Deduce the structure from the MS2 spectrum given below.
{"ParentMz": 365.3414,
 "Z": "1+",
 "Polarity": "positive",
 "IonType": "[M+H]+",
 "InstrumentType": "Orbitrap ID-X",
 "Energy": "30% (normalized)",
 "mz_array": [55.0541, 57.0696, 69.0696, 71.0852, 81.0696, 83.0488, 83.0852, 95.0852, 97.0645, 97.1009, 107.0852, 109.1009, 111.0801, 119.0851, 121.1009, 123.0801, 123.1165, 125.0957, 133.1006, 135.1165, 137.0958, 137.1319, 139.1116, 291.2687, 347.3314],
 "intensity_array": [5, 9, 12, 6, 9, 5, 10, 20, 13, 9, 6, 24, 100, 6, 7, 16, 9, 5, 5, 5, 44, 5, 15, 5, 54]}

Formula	C24H44O2
Class	Fatty alcohols
Smiles	CC1=C(CCCCCCCCCCCCCCCO)C(C)(C)CCC1=O
Name	tCFA15
